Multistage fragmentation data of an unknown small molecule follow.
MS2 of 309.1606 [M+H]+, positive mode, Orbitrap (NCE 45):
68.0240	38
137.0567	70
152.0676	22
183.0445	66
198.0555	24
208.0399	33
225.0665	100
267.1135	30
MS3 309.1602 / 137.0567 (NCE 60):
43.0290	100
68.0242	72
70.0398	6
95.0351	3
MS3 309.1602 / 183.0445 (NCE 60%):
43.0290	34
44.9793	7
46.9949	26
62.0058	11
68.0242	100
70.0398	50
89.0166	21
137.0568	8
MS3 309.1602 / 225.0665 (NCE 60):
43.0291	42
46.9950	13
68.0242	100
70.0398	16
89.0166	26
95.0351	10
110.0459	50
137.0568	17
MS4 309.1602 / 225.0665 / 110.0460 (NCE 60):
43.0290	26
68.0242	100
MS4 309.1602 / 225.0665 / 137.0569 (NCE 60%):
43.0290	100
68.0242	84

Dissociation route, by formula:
C12H21N8S+, minus C6H12 gives C6H9N8S+
Which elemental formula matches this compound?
C12H20N8S
Name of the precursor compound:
6-[3-(METHYLSULFANYL)-1H-1,2,4-TRIAZOL-1-YL]-N2,N4-BIS(PROPAN-2-YL)-1,3,5-TRIAZINE-2,4-DIAMINE
Molecular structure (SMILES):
CSc1ncn(-c2nc(NC(C)C)nc(NC(C)C)n2)n1
